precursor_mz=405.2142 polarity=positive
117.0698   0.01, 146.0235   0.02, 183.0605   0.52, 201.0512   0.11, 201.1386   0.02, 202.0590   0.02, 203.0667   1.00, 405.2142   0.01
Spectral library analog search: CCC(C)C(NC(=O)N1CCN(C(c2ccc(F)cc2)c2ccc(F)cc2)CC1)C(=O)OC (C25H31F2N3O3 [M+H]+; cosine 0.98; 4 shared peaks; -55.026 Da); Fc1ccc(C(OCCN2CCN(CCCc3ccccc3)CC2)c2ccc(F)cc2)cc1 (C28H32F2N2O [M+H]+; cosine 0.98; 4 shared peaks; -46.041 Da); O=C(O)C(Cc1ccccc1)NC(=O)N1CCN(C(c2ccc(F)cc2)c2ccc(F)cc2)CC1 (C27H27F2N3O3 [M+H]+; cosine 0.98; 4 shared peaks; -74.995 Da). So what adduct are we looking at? [M+H]+. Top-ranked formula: C26H26F2N2. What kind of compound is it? Diphenylmethanes. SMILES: Fc1ccc(C(c2ccc(F)cc2)N2CCN(CC=Cc3ccccc3)CC2)cc1. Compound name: flunarizine. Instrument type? Orbitrap ID-X. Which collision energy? NCE 15/20/60 merged.
